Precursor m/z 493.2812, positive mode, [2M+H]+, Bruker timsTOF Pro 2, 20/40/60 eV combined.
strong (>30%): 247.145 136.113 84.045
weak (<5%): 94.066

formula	C14H18N2O2
precursor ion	C28H37N4O4+
groups	amide; lactam; benzene ring
smiles	CC(C)c1cccc(NC(=O)C2CCC(=O)N2)c1
